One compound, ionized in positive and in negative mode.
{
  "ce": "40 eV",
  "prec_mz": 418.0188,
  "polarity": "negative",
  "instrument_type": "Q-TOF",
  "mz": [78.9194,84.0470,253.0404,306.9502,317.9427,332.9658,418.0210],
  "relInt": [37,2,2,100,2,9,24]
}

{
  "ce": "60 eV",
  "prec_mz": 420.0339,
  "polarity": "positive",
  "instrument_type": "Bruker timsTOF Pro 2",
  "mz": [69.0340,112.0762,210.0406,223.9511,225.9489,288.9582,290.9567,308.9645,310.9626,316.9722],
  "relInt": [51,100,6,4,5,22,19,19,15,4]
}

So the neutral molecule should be 419.0261 from 418.0188 as [M-H]-, 419.0266 from 420.0339 as [M+H]+.
Molecular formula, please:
C16H14BrF4N3O
Major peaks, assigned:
from the [M-H]- precursor, 332.9658 C12H6BrF4N2-; 306.9502 C10H4BrF4N2-; 78.9194 Br-
Structural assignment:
O=C(NCCNc1cc(C(F)(F)F)nc2c(F)cc(Br)cc12)C1CC1
